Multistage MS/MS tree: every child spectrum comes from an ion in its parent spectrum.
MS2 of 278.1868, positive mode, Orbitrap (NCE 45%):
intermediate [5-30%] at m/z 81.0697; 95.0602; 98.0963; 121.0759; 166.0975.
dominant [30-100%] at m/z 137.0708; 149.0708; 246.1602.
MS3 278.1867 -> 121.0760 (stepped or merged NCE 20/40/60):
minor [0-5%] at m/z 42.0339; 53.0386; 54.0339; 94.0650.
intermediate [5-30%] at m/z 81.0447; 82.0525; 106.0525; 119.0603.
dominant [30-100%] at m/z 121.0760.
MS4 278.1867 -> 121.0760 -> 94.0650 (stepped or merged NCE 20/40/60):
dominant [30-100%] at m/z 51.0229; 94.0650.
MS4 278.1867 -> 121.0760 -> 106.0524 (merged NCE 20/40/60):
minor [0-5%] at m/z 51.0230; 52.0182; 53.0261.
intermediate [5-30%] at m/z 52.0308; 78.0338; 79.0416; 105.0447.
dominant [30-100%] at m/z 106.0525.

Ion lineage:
C15H24N3O2+ -(C8H15NO2)-> C7H9N2+ -(CHN)-> C6H8N+
C15H24N3O2+ -(C8H15NO2)-> C7H9N2+ -(CH3)-> C6H6N2+
Adduct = [M+H]+
Formula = C15H23N3O2
Smiles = COC1(CNC(=O)C2CCc3nccn3C2)CCCC1
